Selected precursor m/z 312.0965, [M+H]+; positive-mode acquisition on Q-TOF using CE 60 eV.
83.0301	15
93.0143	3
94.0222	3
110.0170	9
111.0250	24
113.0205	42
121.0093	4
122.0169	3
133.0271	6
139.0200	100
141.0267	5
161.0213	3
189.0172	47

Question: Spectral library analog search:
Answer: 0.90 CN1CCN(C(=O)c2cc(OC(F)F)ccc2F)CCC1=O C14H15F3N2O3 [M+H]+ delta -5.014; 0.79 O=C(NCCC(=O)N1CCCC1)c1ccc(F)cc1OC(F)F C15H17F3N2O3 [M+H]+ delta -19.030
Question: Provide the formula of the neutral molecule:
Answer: C14H12F3N3O2
Question: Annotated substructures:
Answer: amide; benzene ring; pyrazole; aryl fluoride
Question: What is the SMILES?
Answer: O=C(c1cc(OC(F)F)ccc1F)N1CCCc2n[nH]cc21
